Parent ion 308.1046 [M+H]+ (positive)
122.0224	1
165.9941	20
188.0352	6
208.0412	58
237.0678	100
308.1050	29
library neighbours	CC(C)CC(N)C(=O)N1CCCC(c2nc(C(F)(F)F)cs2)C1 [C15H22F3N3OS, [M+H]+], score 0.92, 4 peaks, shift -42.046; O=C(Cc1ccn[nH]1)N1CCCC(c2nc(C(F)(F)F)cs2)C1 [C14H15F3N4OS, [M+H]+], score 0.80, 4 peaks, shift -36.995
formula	C12H16F3N3OS
smiles	CC(N)C(=O)N1CCCC(c2nc(C(F)(F)F)cs2)C1
instrument	Bruker timsTOF Pro 2
collision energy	stepped 20/40/60 eV
ccs	159.7
